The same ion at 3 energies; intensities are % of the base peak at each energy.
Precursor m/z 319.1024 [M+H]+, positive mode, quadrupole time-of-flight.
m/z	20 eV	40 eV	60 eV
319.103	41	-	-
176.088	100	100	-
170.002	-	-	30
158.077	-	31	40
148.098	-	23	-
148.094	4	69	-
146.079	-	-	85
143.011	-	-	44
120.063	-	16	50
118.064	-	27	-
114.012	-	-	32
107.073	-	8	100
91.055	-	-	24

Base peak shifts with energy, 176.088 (C8H12F2NO+) first, then 107.073 (C7H9N+) at the top of the ramp.
Fragments	176.088 C8H12F2NO+; 170.002 C7H5ClNO2+; 158.077 C8H10F2N+; 148.094 C7H12F2N+; 146.079 C7H10F2N+; 120.063 C5H8F2N+; 118.064 C8H8N+; 107.073 C7H9N+
Formula	C14H17ClF2N2O2
Smiles	O=C(Nc1cccc(Cl)c1O)C1CCN(CC(F)F)CC1
